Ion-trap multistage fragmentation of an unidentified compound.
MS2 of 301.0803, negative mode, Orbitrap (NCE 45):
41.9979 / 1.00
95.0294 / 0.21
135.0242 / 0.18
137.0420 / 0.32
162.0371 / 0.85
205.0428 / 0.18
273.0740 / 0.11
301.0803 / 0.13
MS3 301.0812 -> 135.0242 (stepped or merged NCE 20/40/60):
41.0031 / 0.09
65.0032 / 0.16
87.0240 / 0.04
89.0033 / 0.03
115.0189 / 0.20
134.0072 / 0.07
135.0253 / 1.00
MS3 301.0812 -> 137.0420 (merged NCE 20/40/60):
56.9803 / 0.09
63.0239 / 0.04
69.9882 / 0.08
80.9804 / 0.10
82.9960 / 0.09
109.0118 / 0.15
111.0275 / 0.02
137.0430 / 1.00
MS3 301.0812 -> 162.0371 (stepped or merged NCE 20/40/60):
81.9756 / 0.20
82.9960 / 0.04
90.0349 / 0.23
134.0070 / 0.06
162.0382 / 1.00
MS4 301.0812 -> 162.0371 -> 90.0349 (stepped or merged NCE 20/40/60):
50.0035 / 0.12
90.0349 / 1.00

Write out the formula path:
C16H14FN2OS- -(C8H5FN2O)-> C8H9S-
The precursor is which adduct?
[M-H]-
Best-fit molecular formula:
C16H15FN2OS
Annotation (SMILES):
O=C(NN=Cc1cccc(F)c1)c1csc2c1CCCC2
